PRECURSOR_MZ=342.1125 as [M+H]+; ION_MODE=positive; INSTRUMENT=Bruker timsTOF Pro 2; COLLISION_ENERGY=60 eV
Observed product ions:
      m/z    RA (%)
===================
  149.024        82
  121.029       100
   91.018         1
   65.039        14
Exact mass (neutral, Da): 341.1045. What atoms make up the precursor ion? C14H20N3O5S+. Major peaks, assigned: 149.024 C8H5O3+, 121.029 C7H5O2+, 65.039 C5H5+. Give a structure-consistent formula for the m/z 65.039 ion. C5H5+. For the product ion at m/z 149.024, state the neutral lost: C6H15N3O2S. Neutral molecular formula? C14H19N3O5S. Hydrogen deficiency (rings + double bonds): 7. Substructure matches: amide; sulfonamide; benzene ring; piperazine. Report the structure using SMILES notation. O1COc2ccc(C(=O)N3CCN(S(=O)(=O)N(C)C)CC3)cc21.
